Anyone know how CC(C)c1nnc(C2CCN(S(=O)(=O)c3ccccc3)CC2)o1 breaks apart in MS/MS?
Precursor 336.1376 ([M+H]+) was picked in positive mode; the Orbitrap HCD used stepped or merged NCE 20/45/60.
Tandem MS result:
strong (>30%): 336.1376
medium (5-30%): 82.0649 83.0727 95.0489 105.0445 139.0865 141.0004 152.0944 153.1022
weak (<5%): 57.0571 68.0492 77.0384 91.0540 107.0602 108.0680 109.0758 126.0786 165.1022 194.1286 195.1365
